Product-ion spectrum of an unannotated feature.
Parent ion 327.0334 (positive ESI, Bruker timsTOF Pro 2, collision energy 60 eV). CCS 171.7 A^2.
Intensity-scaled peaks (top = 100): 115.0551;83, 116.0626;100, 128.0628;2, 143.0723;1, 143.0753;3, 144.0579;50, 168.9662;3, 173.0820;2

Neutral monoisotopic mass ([M+H]+): 327.0334 - 1.0073 = 326.0261 Da
Elemental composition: C13H15BrN2O3, -1.5 ppm, RDBE 7.
With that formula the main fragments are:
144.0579 C10H8O+, loss of C3H8BrN2O2
143.0753 C10H9N+, loss of C3H7BrNO3
116.0626 C9H8+, loss of C4H8BrN2O3
115.0551 C9H7+, loss of C4H9BrN2O3
Structural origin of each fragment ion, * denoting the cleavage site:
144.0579 *C(=O)C1CC1c1cccc(*)c1
116.0626 *c1cccc(C2CC2*)c1
115.0551 *c1cccc(C2CC2*)c1
Everything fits N(CCOC(N)=O)C(=O)C1CC1c1cccc(Br)c1, a C13H15BrN2O3 molecule.
